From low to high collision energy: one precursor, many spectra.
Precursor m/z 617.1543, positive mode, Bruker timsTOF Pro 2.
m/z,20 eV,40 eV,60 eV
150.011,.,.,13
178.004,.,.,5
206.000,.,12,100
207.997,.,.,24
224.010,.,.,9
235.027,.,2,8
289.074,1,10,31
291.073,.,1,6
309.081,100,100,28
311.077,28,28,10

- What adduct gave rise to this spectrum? [2M+H]+
- List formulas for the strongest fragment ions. 206.000 C10H5ClNO2+; 150.011 C8H5ClN+
- Elemental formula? C15H14ClFN2O2
- Translate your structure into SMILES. O=C(c1coc(-c2ccccc2Cl)n1)N1CCCC(F)C1
